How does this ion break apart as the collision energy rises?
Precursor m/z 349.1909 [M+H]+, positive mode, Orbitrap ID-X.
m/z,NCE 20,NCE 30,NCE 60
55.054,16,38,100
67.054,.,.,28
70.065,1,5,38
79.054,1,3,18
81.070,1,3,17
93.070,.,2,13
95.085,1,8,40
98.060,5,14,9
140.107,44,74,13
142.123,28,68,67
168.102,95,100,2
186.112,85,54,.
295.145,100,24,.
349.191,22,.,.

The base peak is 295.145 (C15H20FN2O3+) when the collision energy is low and 55.054 (C4H7+) when it is high.
1. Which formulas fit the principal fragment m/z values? 295.145 C15H20FN2O3+, 168.102 C9H14NO2+, 142.123 C8H16NO+, 140.107 C8H14NO+, 98.060 C5H8NO+, 95.085 C7H11+, 93.070 C7H9+, 81.070 C6H9+
2. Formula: C19H25FN2O3
3. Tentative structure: N1(C(=O)Nc2cc(F)ccc2OCC2CC2)CCC(C2CCOC2)C1
